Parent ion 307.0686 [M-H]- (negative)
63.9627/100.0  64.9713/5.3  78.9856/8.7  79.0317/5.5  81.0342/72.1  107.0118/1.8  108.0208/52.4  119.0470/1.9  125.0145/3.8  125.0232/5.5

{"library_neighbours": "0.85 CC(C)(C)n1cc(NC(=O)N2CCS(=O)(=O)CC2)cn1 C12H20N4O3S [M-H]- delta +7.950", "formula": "C10H14F2N4O3S", "fragments": "108.0208 C4H2N3O-, 81.0342 C5H5O-, 78.9856 CH3O2S-, 64.9713 HO2S-, 63.9627 O2S-", "rdbe": "5", "smiles": "O=S1(=O)CCN(C(=O)Nc2cnn(CC(F)F)c2)CC1", "instrument": "Bruker timsTOF Pro 2", "collision_energy": "60 eV", "ccs": "167.8"}
